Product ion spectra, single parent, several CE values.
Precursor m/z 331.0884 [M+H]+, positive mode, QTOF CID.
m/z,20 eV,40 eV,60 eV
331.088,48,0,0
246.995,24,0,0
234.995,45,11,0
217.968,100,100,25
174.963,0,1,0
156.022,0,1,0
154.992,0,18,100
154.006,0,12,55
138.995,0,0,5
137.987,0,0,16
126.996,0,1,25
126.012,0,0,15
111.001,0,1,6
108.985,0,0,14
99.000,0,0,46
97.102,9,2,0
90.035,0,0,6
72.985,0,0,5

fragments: 246.995 C8H8ClN2O3S+, 234.995 C7H8ClN2O3S+, 217.968 C7H5ClNO3S+, 154.006 C7H5ClNO+, 137.987 C7H3ClO+, 126.012 C6H5ClN+
formula: C14H19ClN2O3S
smiles: CC(C)C1(CNC(=O)c2ccc(S(N)(=O)=O)cc2Cl)CC1
